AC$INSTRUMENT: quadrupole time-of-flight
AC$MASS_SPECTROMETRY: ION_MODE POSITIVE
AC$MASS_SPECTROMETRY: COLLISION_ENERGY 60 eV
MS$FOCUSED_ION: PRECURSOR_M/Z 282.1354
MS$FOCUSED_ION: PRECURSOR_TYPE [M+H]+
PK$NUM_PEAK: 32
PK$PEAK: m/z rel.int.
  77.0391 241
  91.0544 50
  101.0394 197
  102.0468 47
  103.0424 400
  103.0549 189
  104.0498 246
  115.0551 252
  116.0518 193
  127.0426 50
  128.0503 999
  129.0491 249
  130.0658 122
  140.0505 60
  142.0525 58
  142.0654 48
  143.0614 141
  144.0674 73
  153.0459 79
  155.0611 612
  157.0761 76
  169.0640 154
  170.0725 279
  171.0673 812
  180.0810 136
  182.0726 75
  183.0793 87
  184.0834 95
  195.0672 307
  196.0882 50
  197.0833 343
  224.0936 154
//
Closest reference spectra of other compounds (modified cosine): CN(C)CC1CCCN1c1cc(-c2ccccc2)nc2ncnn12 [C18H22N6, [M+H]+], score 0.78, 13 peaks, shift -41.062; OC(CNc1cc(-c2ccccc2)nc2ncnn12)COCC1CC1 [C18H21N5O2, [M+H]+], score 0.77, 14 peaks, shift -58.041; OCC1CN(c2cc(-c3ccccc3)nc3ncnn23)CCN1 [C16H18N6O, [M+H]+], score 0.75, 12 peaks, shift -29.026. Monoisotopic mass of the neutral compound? 281.1277. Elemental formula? C15H15N5O. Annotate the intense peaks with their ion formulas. 197.0833 C11H9N4+, 195.0672 C11H7N4+, 171.0673 C9H7N4+. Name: (3R)-1-{5-phenyl-[1,2,4]triazolo[1,5-a]pyrimidin-7-yl}pyrrolidin-3-ol. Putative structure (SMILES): c1nc2nc(-c3ccccc3)cc(N3CCC(O)C3)n2n1.
